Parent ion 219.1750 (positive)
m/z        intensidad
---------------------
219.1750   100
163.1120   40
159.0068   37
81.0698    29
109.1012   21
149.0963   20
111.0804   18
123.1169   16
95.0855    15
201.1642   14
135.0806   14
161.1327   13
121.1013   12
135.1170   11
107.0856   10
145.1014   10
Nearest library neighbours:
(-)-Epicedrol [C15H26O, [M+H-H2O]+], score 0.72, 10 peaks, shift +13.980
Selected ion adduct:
[M+H]+
From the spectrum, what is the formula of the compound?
C15H22O
PRECURSOR_FORMULA:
C15H23O+
What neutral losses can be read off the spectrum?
H2O (water) to 201.1642
Inferred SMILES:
C=C(C)C1CCC2=CC(=O)CC(C)C2(C)C1
Proper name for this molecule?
Nootkatone
Which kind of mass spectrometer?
Orbitrap ID-X
CE:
NCE 20%
